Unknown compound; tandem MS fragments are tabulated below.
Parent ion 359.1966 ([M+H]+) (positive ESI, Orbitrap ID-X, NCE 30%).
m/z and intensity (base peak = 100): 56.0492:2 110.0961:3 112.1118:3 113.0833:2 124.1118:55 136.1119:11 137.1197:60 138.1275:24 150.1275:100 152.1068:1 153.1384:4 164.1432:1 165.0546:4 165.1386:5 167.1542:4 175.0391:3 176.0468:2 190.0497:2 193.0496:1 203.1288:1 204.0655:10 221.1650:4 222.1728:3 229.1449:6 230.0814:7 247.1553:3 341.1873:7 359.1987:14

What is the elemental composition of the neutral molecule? C20H26N2O4
Report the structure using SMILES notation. c1cc2c(cc1OC(C)C(=O)N1CC(N3CC4CCCC4C3)C1)OCO2
